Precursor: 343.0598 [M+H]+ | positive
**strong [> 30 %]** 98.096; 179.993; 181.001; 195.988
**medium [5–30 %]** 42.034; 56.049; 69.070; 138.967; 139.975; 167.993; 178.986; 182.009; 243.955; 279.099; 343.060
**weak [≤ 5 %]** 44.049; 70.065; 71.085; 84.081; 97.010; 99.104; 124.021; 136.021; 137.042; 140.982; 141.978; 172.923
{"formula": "C14H18N2O2S3", "fragments": "195.988 C8H6NOS2+, 181.001 C8H7NS2+, 179.993 C8H6NS2+, 98.096 C6H12N+, 56.049 C3H6N+", "diagnostic_ions": "84.081 = tetrahydropyridinium (piperidine type)", "smiles": "Cc1nc(-c2ccc(S(=O)(=O)N3CCC(C)CC3)s2)cs1", "instrument": "Orbitrap ID-X", "collision_energy": "NCE 45"}
